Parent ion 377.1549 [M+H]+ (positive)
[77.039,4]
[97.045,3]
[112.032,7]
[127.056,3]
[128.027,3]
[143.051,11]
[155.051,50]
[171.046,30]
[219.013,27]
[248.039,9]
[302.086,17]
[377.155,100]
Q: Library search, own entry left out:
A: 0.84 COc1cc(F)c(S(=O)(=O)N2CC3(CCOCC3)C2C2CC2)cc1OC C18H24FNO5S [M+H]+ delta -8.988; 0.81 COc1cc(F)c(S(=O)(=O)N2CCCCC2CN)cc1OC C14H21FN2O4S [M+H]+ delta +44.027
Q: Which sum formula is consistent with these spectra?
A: C16H25FN2O5S
Q: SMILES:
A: COc1cc(F)c(S(=O)(=O)N2CCC(N(C)CCO)CC2)cc1OC
Q: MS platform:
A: Bruker timsTOF Pro 2
Q: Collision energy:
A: 20/40/60 eV combined
Q: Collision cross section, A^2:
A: 183.6
